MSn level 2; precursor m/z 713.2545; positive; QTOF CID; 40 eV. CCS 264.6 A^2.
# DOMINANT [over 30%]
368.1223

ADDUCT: [2M+Na]+
NEUTRAL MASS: 345.1325
FORMULA: C17H19N3O5
FRAGMENTS: 368.1223 C17H19N3NaO5+
